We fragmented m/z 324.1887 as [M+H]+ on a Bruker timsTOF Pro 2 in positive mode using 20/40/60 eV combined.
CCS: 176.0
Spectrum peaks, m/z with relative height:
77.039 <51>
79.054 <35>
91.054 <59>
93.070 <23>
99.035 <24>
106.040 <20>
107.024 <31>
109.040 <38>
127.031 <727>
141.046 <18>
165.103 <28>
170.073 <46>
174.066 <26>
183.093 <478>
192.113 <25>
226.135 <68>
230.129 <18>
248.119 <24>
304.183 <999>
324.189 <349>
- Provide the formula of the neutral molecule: C17H23F2N3O
- Anyone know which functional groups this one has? amide; pyrrolidine; pyrazole
- Give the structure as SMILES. CC(C)Cn1cc(C(F)F)c(C(=O)N2CC3CC=CCC3C2)n1
